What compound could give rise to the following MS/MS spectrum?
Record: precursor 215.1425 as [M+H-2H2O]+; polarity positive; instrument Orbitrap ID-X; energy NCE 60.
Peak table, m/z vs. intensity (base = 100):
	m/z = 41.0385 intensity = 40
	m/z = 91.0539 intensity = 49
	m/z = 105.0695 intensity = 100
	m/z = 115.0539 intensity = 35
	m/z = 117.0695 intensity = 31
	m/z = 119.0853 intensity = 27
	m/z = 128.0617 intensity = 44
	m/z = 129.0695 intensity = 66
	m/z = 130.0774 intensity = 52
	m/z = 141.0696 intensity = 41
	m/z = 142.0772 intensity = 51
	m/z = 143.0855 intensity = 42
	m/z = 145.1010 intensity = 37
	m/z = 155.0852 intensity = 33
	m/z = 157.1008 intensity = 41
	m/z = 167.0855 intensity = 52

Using [M+H-2H2O]+, the arithmetic 215.1425 + 35.0139 gives 250.1564 Da for M.
Searched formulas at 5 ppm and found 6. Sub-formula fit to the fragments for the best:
C9H23N4O2P +2.0 ppm, 75%
C15H22O3 -2.2 ppm, 93%
C8H19FN6O2 +4.0 ppm, 87%
Assigned: C15H22O3; ppm error -2.2; rings + double bonds 5.
Annotated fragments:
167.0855 C13H11+, loss of C2H8O
142.0772 C11H10+, loss of C4H9O
130.0774 C10H10+, loss of C5H9O
129.0695 C10H9+, loss of C5H10O
105.0695 C8H9+, loss of C7H10O
Origin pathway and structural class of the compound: Terpenoids; Sesquiterpenoids
Solution: Procurcumadiol (C15H22O3), SMILES O=C1C=C(C)C2CCC(C)(O)C2(O)CC1=C(C)C.
Isomers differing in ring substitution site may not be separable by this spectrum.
